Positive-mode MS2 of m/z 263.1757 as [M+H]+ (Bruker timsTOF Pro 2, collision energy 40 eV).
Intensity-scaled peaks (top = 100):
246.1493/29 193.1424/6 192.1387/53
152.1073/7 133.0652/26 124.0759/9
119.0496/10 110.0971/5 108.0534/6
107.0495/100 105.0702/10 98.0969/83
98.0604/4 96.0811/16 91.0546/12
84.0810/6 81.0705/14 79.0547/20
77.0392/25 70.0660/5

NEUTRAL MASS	262.1681
PRECURSOR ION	C15H23N2O2+
FRAGMENTS	246.1493 C15H20NO2+, 192.1387 C12H18NO+, 133.0652 C9H9O+, 107.0495 C7H7O+, 98.0969 C6H12N+, 96.0811 C6H10N+, 79.0547 C6H7+, 77.0392 C6H5+
NEUTRAL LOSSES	H3N (ammonia) to 246.1493
DIAGNOSTIC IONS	77.0392 = phenyl
FORMULA	C15H22N2O2
RDBE	6
GROUPS	amide; primary amine; benzene ring; piperidine
SMILES	NCCC(=O)N1CCCC(COc2ccccc2)C1
NAME	3-amino-1-[3-(phenoxymethyl)piperidin-1-yl]propan-1-one
